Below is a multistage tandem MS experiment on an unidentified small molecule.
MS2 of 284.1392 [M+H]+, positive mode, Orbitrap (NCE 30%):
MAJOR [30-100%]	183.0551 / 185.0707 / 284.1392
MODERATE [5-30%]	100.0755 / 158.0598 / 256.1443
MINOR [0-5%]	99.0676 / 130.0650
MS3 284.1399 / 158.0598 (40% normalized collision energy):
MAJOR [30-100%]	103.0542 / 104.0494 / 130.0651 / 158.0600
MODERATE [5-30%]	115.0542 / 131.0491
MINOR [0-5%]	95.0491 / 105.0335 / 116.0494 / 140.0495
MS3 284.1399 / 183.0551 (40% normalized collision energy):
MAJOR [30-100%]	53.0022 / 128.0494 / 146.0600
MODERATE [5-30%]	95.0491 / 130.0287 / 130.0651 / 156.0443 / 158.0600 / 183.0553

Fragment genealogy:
C16H18N3O2+, minus C5H11NO gives C11H7N2O+
Question: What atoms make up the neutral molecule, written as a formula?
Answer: C16H17N3O2
Question: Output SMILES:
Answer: CC1CN(C(=O)c2cncnc2-c2ccccc2)CCO1
